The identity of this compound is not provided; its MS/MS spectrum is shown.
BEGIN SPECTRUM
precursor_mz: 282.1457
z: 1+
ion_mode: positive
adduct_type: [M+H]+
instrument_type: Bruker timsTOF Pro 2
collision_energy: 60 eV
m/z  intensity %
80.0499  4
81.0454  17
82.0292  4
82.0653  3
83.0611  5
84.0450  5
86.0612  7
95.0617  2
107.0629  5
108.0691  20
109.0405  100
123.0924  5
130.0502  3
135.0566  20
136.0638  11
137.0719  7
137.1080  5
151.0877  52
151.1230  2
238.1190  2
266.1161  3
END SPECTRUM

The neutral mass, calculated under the [M+H]+ assumption, is 282.1457 - 1.0073 = 281.1384 Da.
Candidate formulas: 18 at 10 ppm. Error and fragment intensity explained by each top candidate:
C13H19N3O4 +3.1 ppm, 98%
C11H16FN7O -5.7 ppm, 98%
C13H20ClN5 -8.2 ppm, 91%
C8H17F2N7O2 -9.8 ppm, 35%
Parsimony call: C13H19N3O4 (+3.1 ppm, RDBE 6) beats C11H16FN7O, which covers the fragments equally but needs more heteroatom kinds.
Breaking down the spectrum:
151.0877 C8H11N2O+, loss of C5H9NO3
135.0566 C7H7N2O+, loss of C6H13NO3
109.0405 C5H5N2O+, loss of C8H15NO3
108.0691 C6H8N2+, loss of C7H12NO4
81.0454 C4H5N2+, loss of C9H15NO4
Fragment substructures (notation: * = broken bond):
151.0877 *C(=O)c1cc(C(C)C)nn1C
109.0405 *C(=O)c1cc(*)nn1C
81.0454 *c1cc(*)n(C)n1
The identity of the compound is CC(C)c1cc(C(=O)N2CCOC(C(=O)O)C2)n(C)n1, formula C13H19N3O4.
